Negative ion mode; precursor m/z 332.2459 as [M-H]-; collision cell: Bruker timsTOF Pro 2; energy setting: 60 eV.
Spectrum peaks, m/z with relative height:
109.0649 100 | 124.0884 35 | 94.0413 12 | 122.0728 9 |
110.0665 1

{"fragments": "124.0884 C6H10N3-; 122.0728 C6H8N3-; 94.0413 C4H4N3-", "formula": "C18H31N5O", "groups": "tertiary amine, urea, piperidine, pyrazole", "smiles": "n1(C)nc(CC)cc1NC(=O)NC1CCN(CC2CCCC2)CC1"}
